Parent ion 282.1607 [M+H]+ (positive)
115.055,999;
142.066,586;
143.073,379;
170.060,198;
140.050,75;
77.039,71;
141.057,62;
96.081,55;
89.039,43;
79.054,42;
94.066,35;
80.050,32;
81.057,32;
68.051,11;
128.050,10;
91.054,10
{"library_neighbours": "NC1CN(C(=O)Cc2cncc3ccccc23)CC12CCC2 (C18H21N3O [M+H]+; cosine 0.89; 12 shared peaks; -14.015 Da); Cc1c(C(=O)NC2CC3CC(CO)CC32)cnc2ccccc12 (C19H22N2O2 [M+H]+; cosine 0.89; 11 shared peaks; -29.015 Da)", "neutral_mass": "281.1528", "candidate_formulas": "C14H20FN3O2 (-1.9 ppm), C17H19N3O (+2.2 ppm), C11H21F2N3O3 (-6.0 ppm), C12H19F4N3 (+6.8 ppm); 15 CHNOPSFCl formulas within 10 ppm", "formula": "C17H19N3O", "diagnostic_ions": "77.039 = phenyl", "rdbe": "10", "groups": "amide; primary amine; benzene ring; pyridine; pyrrolidine", "name": "rac-1-[(1R,5S)-1-amino-3-azabicyclo[3.2.0]heptan-3-yl]-2-(isoquinolin-4-yl)ethan-1-one", "smiles": "NC12CCC1CN(C(=O)Cc1cncc3ccccc13)C2", "instrument": "Bruker timsTOF Pro 2", "collision_energy": "60 eV", "ccs": "171.8"}
